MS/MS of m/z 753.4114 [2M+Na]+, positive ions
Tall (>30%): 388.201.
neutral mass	365.2103
formula	C22H27N3O2
fragments	388.201 C22H27N3NaO2+
instrument	Bruker timsTOF Pro 2
collision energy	20/40/60 eV combined
ccs	281.9
